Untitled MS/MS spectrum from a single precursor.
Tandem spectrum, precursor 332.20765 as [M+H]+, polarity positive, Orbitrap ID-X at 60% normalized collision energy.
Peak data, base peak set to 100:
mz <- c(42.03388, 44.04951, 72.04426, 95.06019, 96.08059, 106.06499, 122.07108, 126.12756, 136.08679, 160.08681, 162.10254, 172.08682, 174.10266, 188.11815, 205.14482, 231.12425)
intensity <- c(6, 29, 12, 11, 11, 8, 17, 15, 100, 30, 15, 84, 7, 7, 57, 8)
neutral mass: 331.2008
fragments: 205.14482 C11H17N4+, 172.08682 C10H10N3+, 160.08681 C9H10N3+, 136.08679 C7H10N3+, 44.04951 C2H6N+
formula: C17H25N5O2
smiles: Cc1ccnc(N2CC3CN(C(=O)NC4CCOCC4)CC3C2)n1
